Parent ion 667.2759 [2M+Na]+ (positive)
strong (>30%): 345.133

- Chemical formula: C18H18N4O2
- Anyone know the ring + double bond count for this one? 12
- Which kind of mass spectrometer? Bruker timsTOF Pro 2
- Collision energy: 20 eV
- CCS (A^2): 256.0
